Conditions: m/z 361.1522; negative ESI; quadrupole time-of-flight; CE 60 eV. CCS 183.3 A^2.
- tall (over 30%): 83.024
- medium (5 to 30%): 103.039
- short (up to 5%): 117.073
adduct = [M+HCOO]-
neutral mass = 316.1535
formula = C16H20N4O3
precursor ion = C17H21N4O5-
fragments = 117.073 C9H9-; 83.024 C3H3N2O-
rdbe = 9
smiles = Cc1nonc1CNC(=O)N1CCC(CO)(c2ccccc2)C1
